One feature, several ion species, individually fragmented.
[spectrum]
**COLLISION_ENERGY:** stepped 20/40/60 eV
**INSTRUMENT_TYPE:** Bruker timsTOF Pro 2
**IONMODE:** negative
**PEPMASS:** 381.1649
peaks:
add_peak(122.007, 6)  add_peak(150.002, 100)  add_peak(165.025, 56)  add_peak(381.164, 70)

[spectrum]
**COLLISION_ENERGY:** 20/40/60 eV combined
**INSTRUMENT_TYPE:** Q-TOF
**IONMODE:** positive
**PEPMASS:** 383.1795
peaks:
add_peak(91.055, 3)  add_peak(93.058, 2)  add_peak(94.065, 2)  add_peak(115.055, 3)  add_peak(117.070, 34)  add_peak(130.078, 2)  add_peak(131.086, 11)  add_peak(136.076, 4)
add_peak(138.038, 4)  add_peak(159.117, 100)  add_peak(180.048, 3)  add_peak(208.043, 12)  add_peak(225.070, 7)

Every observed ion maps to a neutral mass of 382.1722 from 381.1649 as [M-H]-; 382.1722 from 383.1795 as [M+H]+.
1. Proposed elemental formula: C22H26N2O2S
2. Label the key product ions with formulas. from the [M+H]+ precursor, 225.070 C10H13N2O2S+; 208.043 C10H10NO2S+; 159.117 C12H15+; 131.086 C10H11+; 117.070 C9H9+
3. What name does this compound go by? 2-[(4-acetamidophenyl)sulfanyl]-N-[1-(5,6,7,8-tetrahydronaphthalen-2-yl)ethyl]acetamide
4. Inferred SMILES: C1CCc2cc(C(C)NC(=O)CSc3ccc(NC(C)=O)cc3)ccc2C1
